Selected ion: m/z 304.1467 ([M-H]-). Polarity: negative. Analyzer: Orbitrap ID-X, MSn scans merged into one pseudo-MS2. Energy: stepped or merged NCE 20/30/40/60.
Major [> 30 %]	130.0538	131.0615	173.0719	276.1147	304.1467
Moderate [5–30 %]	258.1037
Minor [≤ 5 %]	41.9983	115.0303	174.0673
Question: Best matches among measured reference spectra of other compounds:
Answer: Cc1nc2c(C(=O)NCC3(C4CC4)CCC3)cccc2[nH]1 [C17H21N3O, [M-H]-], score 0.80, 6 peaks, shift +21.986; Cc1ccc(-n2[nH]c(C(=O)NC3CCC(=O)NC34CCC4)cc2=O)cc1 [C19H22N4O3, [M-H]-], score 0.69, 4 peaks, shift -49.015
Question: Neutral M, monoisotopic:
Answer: 305.1528
Question: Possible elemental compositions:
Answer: C7H22F2N7O2P (-0.3 ppm), C13H24ClF4N (+2.1 ppm), C18H24ClNO (-2.2 ppm), C11H21ClFN7 (+2.9 ppm), C19H19N3O (+3.8 ppm); 12 CHNOPSFCl formulas within 5 ppm
Question: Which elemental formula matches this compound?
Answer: C19H19N3O
Question: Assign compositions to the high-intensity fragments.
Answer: 276.1147 C17H14N3O-, 258.1037 C17H12N3-, 131.0615 C8H7N2-, 130.0538 C8H6N2-, 115.0303 C7H3N2-
Question: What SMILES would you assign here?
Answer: Cc1nc2c(C(=O)NC3(c4ccccc4)CCC3)cccc2[nH]1
Question: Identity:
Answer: 2-methyl-N-(1-phenylcyclobutyl)-1H-1,3-benzodiazole-4-carboxamide
